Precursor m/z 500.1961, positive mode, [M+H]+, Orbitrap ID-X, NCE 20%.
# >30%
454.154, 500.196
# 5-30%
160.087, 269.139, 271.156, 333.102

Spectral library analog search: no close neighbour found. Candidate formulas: C22H37ClF2NO3PS (0.0 ppm), C24H29N5O5S (-0.2 ppm), C23H34Cl2F3NO3 (+4.1 ppm); 156 CHNOPSFCl formulas within 5 ppm. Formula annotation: C24H29N5O5S. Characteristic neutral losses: C2H6O (ethanol) to 454.154. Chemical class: Organoheterocyclic compounds > Benzimidazoles. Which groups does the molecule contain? ester, amide, sulfonamide, benzene ring, piperidine, imidazole. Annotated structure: CCOC(=O)c1c(C)[nH]c(C)c1S(=O)(=O)N1CCC(C(=O)N2CCn3c2nc2ccccc23)CC1.
